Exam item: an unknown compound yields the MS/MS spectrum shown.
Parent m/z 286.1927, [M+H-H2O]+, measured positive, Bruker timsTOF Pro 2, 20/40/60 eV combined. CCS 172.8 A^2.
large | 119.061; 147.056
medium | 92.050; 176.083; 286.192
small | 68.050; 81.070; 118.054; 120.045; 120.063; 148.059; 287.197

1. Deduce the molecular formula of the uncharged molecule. C17H25N3O2
2. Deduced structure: CC(C)(CNC(=O)c1cnc(C2CC2)nc1)C1(O)CCCC1
3. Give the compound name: 2-cyclopropyl-N-[2-(1-hydroxycyclopentyl)-2-methylpropyl]pyrimidine-5-carboxamide
